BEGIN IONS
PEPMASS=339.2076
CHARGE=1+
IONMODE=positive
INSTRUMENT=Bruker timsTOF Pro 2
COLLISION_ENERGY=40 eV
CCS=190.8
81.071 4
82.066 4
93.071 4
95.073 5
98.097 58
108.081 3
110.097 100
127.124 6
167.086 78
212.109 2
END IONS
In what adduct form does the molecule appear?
[M+H]+
Formula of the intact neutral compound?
C21H26N2O2
Anyone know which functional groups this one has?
amide, alcohol, secondary amine, benzene ring, piperidine
Title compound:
2-{[1,1'-biphenyl]-4-yl}-N-[1-(4-hydroxypiperidin-4-yl)ethyl]acetamide
Which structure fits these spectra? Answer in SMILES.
CC(NC(=O)Cc1ccc(-c2ccccc2)cc1)C1(O)CCNCC1
